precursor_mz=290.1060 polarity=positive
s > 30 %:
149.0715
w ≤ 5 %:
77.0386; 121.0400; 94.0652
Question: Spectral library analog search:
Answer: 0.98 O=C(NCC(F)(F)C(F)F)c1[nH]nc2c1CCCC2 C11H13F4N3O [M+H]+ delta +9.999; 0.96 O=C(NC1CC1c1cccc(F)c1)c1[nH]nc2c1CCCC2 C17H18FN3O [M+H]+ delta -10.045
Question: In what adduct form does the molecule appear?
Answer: [M+H]+
Question: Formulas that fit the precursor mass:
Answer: C15H16ClN3O (+1.8 ppm), C13H21ClNO2P (-3.9 ppm), C14H21Cl2NO (-4.5 ppm), C8H18F2N3O4P (-5.5 ppm); 37 CHNOPSFCl formulas within 10 ppm
Question: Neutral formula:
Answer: C15H16ClN3O
Question: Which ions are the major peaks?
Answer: 149.0715 C8H9N2O+; 77.0386 C6H5+
Question: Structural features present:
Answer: amide; benzene ring; pyrazole; aryl chloride
Question: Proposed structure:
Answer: Cc1ccc(NC(=O)c2[nH]nc3c2CCCC3)cc1Cl
Question: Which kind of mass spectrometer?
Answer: Bruker timsTOF Pro 2
Question: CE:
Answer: 20/40/60 eV combined
Question: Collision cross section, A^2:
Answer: 169.1
